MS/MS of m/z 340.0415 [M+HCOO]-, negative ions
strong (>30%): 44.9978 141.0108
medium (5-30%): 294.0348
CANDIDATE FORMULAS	C14H14ClNO2S (-0.3 ppm), C8H13ClF3NO5 (-0.5 ppm), C7H5F4N7O2 (-2.7 ppm), C9H17ClF3NS2 (-3.4 ppm), C7H11ClFN7OS (+5.0 ppm); 32 CHNOPSFCl formulas within 5 ppm
FORMULA	C14H14ClNO2S
FRAGMENTS	294.0348 C14H13ClNO2S-; 141.0108 C7H6ClO-
NEUTRAL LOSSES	CH2O2 (formic acid from the adduct) to 294.0348
CLASS	Organoheterocyclic compounds > Thiophenes > Thiophene carboxylic acids and derivatives
SMILES	Cc1cc(Cl)ccc1OCCNC(=O)c1cccs1
INSTRUMENT	Orbitrap ID-X
COLLISION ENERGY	NCE 15/20/60 merged
